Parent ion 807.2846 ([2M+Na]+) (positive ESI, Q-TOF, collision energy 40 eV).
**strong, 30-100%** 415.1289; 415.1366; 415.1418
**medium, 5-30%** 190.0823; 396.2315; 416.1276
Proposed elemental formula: C19H19F3N4O2
